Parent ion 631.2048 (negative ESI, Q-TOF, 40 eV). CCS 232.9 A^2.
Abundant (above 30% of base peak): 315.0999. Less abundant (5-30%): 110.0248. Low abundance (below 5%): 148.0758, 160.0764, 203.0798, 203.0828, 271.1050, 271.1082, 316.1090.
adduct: [2M-H]-
formula: C16H16N2O5
fragments: 315.0999 C16H15N2O5-, 203.0828 C11H11N2O2-, 110.0248 C5H4NO2-
groups: carboxylic acid, amide, benzene ring, furan
smiles: O=C(CCNC(=O)c1ccco1)NCc1ccc(C(=O)O)cc1
